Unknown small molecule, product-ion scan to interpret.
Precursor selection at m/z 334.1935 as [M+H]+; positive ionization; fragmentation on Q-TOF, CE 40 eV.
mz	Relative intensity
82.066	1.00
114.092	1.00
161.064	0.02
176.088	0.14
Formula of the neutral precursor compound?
C18H24FN3O2
Structure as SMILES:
COC1CC(C(=O)NCCc2cn(C)c3cc(F)ccc23)N(C)C1
